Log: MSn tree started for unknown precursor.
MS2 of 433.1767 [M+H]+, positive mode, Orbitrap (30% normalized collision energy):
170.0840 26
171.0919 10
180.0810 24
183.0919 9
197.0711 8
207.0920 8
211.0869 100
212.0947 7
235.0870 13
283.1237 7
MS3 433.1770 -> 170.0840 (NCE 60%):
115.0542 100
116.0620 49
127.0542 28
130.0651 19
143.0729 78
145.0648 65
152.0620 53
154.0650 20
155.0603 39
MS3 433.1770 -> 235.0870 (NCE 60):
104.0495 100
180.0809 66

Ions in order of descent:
C26H21N6O+ -(C15H11N4O)-> C11H10N2+
Formula: C26H20N6O
Smiles: O=C(Cn1nnc(-c2ccncc2)c1-c1ccccc1)Nc1ccc(-c2ccccc2)cn1
Name: IWP-O1
